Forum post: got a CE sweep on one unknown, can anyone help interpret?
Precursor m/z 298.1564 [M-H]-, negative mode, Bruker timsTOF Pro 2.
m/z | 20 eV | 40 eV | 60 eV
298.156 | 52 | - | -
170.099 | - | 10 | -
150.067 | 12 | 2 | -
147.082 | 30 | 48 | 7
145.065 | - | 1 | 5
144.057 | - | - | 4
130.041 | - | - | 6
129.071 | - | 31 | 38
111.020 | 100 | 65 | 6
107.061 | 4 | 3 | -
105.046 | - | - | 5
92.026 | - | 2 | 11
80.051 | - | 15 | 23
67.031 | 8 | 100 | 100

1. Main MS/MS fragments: 170.099 C12H12N-, 150.067 C7H8N3O-, 147.082 C10H11O-, 129.071 C10H9-, 92.026 C4H2N3-, 80.051 C5H6N-, 67.031 C3H3N2-
2. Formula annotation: C17H21N3O2
3. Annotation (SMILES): Cc1ccc(C)c(C2CN(C(=O)c3cc[nH]n3)C(C)CO2)c1
